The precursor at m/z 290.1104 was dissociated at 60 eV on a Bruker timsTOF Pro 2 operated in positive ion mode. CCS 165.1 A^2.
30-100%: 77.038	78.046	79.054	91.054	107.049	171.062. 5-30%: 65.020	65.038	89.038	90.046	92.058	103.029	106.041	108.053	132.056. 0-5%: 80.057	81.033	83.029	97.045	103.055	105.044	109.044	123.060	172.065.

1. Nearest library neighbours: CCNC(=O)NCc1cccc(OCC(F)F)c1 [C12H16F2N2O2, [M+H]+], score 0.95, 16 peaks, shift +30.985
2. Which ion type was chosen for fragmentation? [M+H]+
3. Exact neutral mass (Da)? 289.1027
4. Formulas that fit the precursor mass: C15H13F2N3O (+1.6 ppm), C15H16FN3S (-6.1 ppm), C10H22ClFNO3P (+7.4 ppm); 31 CHNOPSFCl formulas within 10 ppm
5. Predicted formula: C15H13F2N3O
6. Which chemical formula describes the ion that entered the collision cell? C15H14F2N3O+
7. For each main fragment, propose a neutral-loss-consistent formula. 171.062 C9H9F2O+; 107.049 C7H7O+; 103.029 C6H3N2+; 91.054 C7H7+; 89.038 C7H5+; 79.054 C6H7+; 77.038 C6H5+; 65.038 C5H5+
8. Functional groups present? nitrile, benzene ring, pyridine
9. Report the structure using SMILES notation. N#Cc1ccnc(NCc2cccc(OCC(F)F)c2)c1
